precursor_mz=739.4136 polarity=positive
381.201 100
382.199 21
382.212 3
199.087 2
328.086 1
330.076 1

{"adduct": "[2M+Na]+", "formula": "C18H26N6O2", "precursor_ion": "C36H52N12NaO4+", "smiles": "C1CC(=O)N(CC)C(c2cnn(C)c2)C1CNC(=O)c1cc(C)n(C)n1", "instrument": "Bruker timsTOF Pro 2", "collision_energy": "stepped 20/40/60 eV", "ccs": "288.1"}
